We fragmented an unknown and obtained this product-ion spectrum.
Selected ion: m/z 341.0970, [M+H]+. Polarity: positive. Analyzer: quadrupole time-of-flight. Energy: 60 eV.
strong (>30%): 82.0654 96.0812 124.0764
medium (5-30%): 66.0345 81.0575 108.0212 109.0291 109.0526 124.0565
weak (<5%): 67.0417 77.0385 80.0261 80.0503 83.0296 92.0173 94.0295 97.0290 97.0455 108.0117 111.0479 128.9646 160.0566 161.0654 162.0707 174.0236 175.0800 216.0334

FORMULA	C15H17FN2O4S
SMILES	Cc1cc(NC(=O)c2cc(S(=O)(=O)N(C)C)oc2C)ccc1F
